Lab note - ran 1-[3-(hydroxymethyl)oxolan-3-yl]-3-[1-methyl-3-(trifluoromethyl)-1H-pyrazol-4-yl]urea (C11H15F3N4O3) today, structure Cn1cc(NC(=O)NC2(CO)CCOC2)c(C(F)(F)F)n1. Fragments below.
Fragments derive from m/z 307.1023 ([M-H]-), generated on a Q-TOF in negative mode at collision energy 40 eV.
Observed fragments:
mass_to_charge=68.9962, i=20
mass_to_charge=84.0086, i=3
mass_to_charge=112.0400, i=7
mass_to_charge=142.0514, i=100
mass_to_charge=149.0203, i=70
mass_to_charge=164.0440, i=65
mass_to_charge=175.0007, i=9
CCS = 168.2
